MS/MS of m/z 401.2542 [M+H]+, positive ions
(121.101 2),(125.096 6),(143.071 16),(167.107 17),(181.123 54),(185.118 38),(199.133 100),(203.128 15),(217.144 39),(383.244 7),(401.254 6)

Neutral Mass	400.2461
Candidate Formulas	C14H36N6O5S (+0.3 ppm), C18H36F3N2O2P (+0.7 ppm), C20H34F2N4S (-0.8 ppm), C21H36O7 (+2.0 ppm), C22H35ClF2N2 (+3.1 ppm); 27 CHNOPSFCl formulas within 5 ppm
Formula	C21H36O7
Fragments	383.244 C21H35O6+, 217.144 C11H21O4+, 203.128 C10H19O4+, 199.133 C11H19O3+, 185.118 C10H17O3+, 181.123 C11H17O2+, 167.107 C10H15O2+, 143.071 C7H11O3+
Rdbe	4
Np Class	Polyketides; Polyethers; Macrotetrolides
Smiles	CCC(O)CC1CCC(C(C)C(=O)OC(C)CC2CCC(C(C)C(=O)O)O2)O1
Name	Bonactin
Main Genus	Streptomyces
Instrument	Orbitrap ID-X
Collision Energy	NCE 15%
